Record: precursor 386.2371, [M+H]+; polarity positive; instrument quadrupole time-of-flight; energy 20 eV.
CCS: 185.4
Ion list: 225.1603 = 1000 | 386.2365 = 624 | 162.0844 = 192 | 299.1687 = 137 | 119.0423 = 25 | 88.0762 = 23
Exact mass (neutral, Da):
385.2289
What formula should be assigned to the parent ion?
C18H30F2N5O2+
Main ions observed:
299.1687 C14H21F2N4O+, 225.1603 C12H21N2O2+, 162.0844 C6H10F2N3+
Write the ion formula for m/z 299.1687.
C14H21F2N4O+
Identify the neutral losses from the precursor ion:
C4H9NO (morpholine) to 299.1687
Predicted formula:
C18H29F2N5O2
IHD?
6
Identify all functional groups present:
tertiary amine, urea, morpholine, imidazole
Best-matching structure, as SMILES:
CN(Cc1nccn1C(F)F)C(=O)NCC1(N2CCOCC2)CCCCC1
Name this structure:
3-{[1-(difluoromethyl)-1H-imidazol-2-yl]methyl}-3-methyl-1-{[1-(morpholin-4-yl)cyclohexyl]methyl}urea
